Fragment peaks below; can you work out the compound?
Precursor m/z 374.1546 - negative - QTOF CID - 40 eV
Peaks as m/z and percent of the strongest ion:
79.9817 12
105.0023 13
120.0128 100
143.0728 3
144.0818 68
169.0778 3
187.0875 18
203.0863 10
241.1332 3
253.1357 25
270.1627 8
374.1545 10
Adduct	[M-H]-
Neutral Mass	375.1617
Precursor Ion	C19H24N3O3S-
Formula	C19H25N3O3S
Smiles	Cc1ccc2[nH]c(C(=O)NC3CCCN(S(=O)(=O)C4CC4)C3)cc2c1C
Name	N-[(3R)-1-(cyclopropanesulfonyl)piperidin-3-yl]-4,5-dimethyl-1H-indole-2-carboxamide
